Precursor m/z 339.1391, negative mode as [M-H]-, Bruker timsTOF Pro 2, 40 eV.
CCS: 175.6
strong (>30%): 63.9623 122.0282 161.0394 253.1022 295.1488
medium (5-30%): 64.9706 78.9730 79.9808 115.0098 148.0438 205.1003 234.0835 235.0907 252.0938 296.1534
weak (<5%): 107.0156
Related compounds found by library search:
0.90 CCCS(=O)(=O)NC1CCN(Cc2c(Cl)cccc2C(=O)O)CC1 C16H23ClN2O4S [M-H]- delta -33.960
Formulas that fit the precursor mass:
C16H30ClFS2 (+0.7 ppm), C16H24N2O4S (+2.1 ppm), C13H20N6O5 (-9.2 ppm); 60 CHNOPSFCl formulas within 10 ppm
Write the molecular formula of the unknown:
C16H24N2O4S
Precursor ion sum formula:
C16H23N2O4S-
Q: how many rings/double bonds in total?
6
SMILES:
CCCS(=O)(=O)NC1CCN(Cc2ccccc2C(=O)O)CC1
